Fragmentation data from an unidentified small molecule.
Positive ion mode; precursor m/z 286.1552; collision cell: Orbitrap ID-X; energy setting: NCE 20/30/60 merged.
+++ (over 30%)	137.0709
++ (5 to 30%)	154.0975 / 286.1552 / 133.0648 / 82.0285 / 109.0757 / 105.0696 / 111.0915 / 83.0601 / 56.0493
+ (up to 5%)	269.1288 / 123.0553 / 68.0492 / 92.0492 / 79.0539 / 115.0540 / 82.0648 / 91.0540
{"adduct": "[M+H]+", "formula": "C16H19N3O2", "smiles": "CCc1nn(C)cc1C(=O)NC1c2ccccc2CC1O"}
